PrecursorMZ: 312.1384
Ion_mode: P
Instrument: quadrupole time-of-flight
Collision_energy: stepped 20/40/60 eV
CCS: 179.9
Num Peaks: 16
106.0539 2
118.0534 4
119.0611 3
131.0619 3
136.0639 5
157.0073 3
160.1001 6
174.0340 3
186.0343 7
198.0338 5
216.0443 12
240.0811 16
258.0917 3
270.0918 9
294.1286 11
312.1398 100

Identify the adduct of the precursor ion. [M+H]+. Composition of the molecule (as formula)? C14H21N3O3S. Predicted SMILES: CC1CC(O)CN1c1ccc(S(=O)(=O)NCC2CC2)cn1. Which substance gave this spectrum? N-(cyclopropylmethyl)-6-(4-hydroxy-2-methylpyrrolidin-1-yl)pyridine-3-sulfonamide.
